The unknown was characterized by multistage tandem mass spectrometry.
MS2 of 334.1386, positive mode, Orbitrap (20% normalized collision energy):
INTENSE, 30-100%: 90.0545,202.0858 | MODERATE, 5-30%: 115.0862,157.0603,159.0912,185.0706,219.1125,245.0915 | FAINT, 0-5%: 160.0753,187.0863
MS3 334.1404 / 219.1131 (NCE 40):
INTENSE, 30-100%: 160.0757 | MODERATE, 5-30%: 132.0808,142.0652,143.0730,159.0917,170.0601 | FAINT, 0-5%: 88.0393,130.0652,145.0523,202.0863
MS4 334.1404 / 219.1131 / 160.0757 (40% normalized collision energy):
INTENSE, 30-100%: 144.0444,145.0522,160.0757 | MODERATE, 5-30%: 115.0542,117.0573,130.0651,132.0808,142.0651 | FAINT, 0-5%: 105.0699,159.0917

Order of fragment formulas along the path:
C16H20N3O5+, minus C4H5NO3 gives C12H15N2O2+, minus C2H5NO gives C10H10NO+
1. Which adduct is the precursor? [M+H]+
2. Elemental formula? C16H19N3O5
3. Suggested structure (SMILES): C(=O)(CNC(=O)NC(Cc1c[nH]c2ccccc12)C(=O)OC)OC
